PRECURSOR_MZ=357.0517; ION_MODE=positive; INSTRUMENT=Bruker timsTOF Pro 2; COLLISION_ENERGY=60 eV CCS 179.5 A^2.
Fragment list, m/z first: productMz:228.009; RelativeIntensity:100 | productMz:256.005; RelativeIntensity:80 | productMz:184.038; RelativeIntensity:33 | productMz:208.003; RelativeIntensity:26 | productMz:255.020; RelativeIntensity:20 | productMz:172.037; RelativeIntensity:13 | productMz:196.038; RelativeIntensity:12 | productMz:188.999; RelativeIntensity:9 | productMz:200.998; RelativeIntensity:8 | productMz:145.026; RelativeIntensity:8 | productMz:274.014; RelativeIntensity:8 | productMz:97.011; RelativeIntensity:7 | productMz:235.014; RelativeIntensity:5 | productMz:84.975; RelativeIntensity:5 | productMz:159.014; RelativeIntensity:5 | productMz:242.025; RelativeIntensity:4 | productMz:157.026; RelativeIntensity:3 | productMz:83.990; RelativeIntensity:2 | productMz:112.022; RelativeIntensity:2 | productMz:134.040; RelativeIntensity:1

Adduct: [M+H]+
Formula: C15H11F3N2O3S
Smiles: O=C(NC1(C(=O)O)CC1)c1csc(-c2cccc(C(F)(F)F)c2)n1
Name: 1-{2-[3-(trifluoromethyl)phenyl]-1,3-thiazole-4-amido}cyclopropane-1-carboxylic acid
